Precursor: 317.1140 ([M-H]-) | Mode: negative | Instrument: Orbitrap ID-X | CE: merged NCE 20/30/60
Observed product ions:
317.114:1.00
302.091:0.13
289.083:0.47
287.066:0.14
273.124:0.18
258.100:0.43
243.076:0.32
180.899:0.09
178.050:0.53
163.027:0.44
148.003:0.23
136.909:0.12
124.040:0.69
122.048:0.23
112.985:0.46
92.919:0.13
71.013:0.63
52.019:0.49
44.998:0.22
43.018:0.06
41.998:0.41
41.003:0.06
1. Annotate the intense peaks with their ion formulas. 289.083 C14H13N2O5-; 178.050 C9H8NO3-; 52.019 C3H2N-
2. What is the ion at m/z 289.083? C14H13N2O5-
3. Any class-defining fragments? 41.998 = cyanate
4. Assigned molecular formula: C16H18N2O5
5. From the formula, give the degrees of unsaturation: 9
6. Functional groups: amide, methoxy, benzene ring
7. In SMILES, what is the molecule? c12noc(NC(=O)c3cc(OC)c(OC)c(OC)c3)c1CCC2
